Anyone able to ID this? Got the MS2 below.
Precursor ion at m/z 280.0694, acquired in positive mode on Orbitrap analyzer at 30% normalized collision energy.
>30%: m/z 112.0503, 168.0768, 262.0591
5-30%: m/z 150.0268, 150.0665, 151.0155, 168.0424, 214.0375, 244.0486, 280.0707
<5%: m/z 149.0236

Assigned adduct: [M+H]+. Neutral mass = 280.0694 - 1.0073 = 279.0621 Da.
Formula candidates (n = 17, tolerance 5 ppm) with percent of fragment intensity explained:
C9H14ClN3O5 -0.3 ppm, 83%
C8H14N3O6P +0.4 ppm, 98%
C10H9F4N3O2 -3.5 ppm, 79%
Best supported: C8H14N3O6P, mass error +0.4 ppm, RDBE 4.
With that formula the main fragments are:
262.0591 C8H13N3O5P+, loss of water (H2O)
244.0486 C8H11N3O4P+, loss of two waters (H4O2)
214.0375 C7H9N3O3P+, loss of CH6O3
168.0768 C7H10N3O2+, loss of CH5O4P
112.0503 C4H6N3O+, loss of C4H9O5P
Class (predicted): Diazines / Pyrimidines and pyrimidine derivatives
It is Cidofovir, C8H14N3O6P; SMILES string OCC(Cn1ccc(N)nc1=O)OCP(=O)(O)O.
